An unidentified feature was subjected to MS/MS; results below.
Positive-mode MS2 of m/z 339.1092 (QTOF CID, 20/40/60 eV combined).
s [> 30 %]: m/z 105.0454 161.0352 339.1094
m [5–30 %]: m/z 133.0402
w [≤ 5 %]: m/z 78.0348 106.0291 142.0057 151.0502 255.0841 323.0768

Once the [M+H]+ adduct is accounted for, M = 339.1092 - 1.0073 = 338.1019 Da.
Tolerance 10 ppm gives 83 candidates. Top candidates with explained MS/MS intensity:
C10H14N10O2S -0.8 ppm, 99%
C17H14N4O4 +1.2 ppm, 99%
C14H15FN4O5 -2.1 ppm, 100%
C15H19N2O5P -3.7 ppm, 99%
Result: C17H14N4O4 (+1.2 ppm, RDBE 13). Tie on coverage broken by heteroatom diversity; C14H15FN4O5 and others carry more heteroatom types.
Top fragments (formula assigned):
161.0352 C8H5N2O2+, loss of C9H10N2O2
133.0402 C7H5N2O+, loss of C10H10N2O3
105.0454 C6H5N2+, loss of C11H10N2O4
Which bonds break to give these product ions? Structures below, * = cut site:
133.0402 *c1cccc2[nH]c(=O)[nH]c12
Final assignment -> 4-[3-(3,4-dimethoxyphenyl)-1,2,4-oxadiazol-5-yl]-2,3-dihydro-1H-1,3-benzodiazol-2-one, C17H14N4O4, COc1ccc(-c2noc(-c3cccc4[nH]c(=O)[nH]c34)n2)cc1OC
